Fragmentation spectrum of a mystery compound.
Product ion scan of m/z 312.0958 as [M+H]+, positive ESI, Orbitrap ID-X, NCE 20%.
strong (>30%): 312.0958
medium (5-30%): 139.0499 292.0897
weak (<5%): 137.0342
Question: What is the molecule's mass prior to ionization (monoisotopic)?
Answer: 311.0882
Question: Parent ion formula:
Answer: C14H13F3N3O2+
Question: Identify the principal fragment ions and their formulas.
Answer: 292.0897 C14H12F2N3O2+; 139.0499 C6H7N2O2+; 137.0342 C6H5N2O2+
Question: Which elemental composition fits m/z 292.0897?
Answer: C14H12F2N3O2+
Question: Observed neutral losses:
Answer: FH (hydrogen fluoride) to 292.0897
Question: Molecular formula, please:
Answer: C14H12F3N3O2
Question: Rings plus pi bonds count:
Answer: 9
Question: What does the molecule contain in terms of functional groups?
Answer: amide; methoxy; benzene ring; pyrimidine; trifluoromethyl
Question: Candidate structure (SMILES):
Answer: COc1ncc(C(=O)NCc2ccc(C(F)(F)F)cc2)cn1
Question: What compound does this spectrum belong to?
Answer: 2-METHOXY-N-{[4-(TRIFLUOROMETHYL)PHENYL]METHYL}PYRIMIDINE-5-CARBOXAMIDE
